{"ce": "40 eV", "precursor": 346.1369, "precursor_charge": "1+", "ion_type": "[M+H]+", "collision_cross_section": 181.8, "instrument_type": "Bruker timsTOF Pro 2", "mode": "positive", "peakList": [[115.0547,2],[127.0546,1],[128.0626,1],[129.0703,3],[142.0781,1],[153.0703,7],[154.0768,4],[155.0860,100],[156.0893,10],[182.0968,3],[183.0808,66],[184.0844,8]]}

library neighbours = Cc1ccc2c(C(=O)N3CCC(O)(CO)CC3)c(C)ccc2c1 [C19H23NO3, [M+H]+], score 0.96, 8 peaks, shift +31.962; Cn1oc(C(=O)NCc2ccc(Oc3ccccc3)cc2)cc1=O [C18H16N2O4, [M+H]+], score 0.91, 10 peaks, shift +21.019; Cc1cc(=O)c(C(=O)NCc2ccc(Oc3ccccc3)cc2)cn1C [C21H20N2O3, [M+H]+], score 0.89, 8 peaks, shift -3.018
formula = C18H17F2N3O2
fragments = 183.0808 C13H11O+; 155.0860 C12H11+; 153.0703 C12H9+
smiles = c1cc(C)c(C(=O)NC(C)c2noc(C(F)F)n2)c2ccc(C)cc12
